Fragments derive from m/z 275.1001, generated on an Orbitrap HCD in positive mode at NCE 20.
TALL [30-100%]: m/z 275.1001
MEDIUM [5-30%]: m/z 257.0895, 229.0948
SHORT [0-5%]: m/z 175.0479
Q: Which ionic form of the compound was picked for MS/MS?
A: [M+H]+
Q: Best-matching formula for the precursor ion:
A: C12H14F3N2O2+
Q: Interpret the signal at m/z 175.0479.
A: C7H6F3N2+
Q: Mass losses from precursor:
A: H2O (water) to 257.0895; CH2O2 (formic acid (or H2O + CO)) to 229.0948
Q: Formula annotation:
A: C12H13F3N2O2
Q: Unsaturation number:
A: 6
Q: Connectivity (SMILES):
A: O=C(O)C1CCN(c2ccc(C(F)(F)F)cn2)CC1
